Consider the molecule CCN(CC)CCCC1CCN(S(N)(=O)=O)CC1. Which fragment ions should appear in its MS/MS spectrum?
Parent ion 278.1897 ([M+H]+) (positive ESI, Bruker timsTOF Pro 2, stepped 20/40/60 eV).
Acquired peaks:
| Peak m/z | abundance (%) |
| :-: | :-: |
| 74.0964 | 3 |
| 84.0811 | 4 |
| 86.0965 | 4 |
| 124.1125 | 3 |
| 126.1282 | 68 |
| 199.2177 | 42 |
| 278.1905 | 100 |
